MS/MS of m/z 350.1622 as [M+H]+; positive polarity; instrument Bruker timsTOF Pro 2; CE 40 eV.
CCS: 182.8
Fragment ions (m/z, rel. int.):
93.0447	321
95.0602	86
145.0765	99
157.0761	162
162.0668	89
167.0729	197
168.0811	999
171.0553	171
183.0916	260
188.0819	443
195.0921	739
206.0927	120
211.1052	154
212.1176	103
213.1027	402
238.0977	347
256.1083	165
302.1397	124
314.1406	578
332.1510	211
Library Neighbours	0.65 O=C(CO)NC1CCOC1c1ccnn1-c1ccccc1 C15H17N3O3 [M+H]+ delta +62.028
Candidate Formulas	C8H22ClF2N9O2 (-1.1 ppm), C15H27NO6S (-2.8 ppm), C19H19N5O2 (+3.0 ppm), C11H24ClN9S (-4.2 ppm), C16H20F5N3 (-8.1 ppm); 53 CHNOPSFCl formulas within 10 ppm
Formula	C19H19N5O2
Neutral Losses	H4O2 (two waters) to 314.1406
Name	rac-6-methyl-N-[(2R,3R)-2-(1-phenyl-1H-pyrazol-5-yl)oxolan-3-yl]pyrimidine-4-carboxamide
Smiles	C1CC(NC(=O)c2cc(C)ncn2)C(c2ccnn2-c2ccccc2)O1
